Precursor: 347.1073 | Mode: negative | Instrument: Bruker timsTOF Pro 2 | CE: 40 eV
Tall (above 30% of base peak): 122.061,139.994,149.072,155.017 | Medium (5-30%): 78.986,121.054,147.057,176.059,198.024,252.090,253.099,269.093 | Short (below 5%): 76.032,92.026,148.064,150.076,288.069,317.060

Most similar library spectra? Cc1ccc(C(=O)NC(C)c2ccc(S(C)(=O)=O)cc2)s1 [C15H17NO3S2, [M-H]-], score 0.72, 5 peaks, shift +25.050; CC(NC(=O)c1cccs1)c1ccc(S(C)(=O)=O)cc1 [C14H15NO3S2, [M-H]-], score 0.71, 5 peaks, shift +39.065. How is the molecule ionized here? [M-H]-. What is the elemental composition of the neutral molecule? C17H20N2O4S. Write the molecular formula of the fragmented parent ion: C17H19N2O4S-. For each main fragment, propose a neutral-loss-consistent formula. 176.059 C9H8N2O2-; 155.017 C7H7O2S-; 149.072 C8H9N2O-; 139.994 C6H4O2S-; 122.061 C7H8NO-. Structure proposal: COc1c(C)cnc(CNC(=O)c2ccc(S(C)(=O)=O)cc2)c1C. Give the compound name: 4-methanesulfonyl-N-[(4-methoxy-3,5-dimethylpyridin-2-yl)methyl]benzamide.
